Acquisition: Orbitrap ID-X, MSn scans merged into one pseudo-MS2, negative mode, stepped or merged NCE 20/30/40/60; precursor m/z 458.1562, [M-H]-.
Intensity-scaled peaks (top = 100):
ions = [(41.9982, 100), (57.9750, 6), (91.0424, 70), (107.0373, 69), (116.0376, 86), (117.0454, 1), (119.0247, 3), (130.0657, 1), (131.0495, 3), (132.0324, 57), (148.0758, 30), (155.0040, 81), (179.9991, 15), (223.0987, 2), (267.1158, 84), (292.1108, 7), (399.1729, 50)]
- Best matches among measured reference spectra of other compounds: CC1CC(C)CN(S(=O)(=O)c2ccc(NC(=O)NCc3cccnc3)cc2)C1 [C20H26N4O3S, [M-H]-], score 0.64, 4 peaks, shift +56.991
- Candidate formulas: C20H27F2N3O5S (-1.0 ppm), C25H28Cl2FN3 (-2.1 ppm), C16H30ClF4NO7 (-2.6 ppm), C23H29N3O3S2 (-3.4 ppm), C18H32F2NO6PS (-4.6 ppm); 113 CHNOPSFCl formulas within 5 ppm
- Write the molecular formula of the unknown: C23H29N3O3S2
- Give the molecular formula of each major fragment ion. 267.1158 C13H19N2O2S-; 155.0040 C6H5NO2S-; 148.0758 C9H10NO-; 91.0424 C6H5N-; 57.9750 CNS-; 41.9982 CNO-
- Diagnostic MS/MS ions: 41.9982 = cyanate
- Proposed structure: C(CC(=O)NC(=S)Nc1ccc(S(=O)(=O)N(C)C2CCCCC2)cc1)c1ccccc1
